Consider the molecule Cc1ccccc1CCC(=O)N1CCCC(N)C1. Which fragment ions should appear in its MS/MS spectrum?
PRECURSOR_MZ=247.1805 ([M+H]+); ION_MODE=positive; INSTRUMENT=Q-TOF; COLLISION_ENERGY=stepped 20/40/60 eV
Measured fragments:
'77.039': 6 = C6H5+
'79.054': 3 = C6H7+
'84.081': 100 = C5H10N+
'91.054': 6 = C7H7+
'101.108': 4 = C5H13N2+
'103.054': 4 = C8H7+
'105.070': 23 = C8H9+
'117.070': 3 = C9H9+
'119.086': 16 = C9H11+
'230.155': 26 = C15H20NO+
'247.181': 20 = C15H23N2O+
Collision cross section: 154.5
